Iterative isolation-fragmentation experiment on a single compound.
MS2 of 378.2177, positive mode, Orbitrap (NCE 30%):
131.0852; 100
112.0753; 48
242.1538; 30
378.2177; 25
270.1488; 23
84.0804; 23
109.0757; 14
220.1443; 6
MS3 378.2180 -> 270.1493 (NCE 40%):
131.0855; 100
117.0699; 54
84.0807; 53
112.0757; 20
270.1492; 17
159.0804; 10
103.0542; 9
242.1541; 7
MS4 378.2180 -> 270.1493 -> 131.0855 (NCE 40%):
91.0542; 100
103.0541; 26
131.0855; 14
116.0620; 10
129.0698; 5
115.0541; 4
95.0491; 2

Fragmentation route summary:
C23H28N3O2+ -(C6H8N2)-> C17H20NO2+ -(C7H9NO2)-> C10H11+
{"adduct": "[M+H]+", "formula": "C23H27N3O2", "smiles": "Cc1ccc(NC(=O)C2CCCN(C(=O)C3(c4ccccc4)CCC3)C2)nc1"}
